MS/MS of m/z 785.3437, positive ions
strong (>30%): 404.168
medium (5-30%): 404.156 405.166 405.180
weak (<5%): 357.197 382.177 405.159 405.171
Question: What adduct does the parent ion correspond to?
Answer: [2M+Na]+
Question: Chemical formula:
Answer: C18H22F3N5O
Question: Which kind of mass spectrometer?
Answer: Bruker timsTOF Pro 2
Question: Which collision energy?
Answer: 20 eV
Question: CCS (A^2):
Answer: 280.9
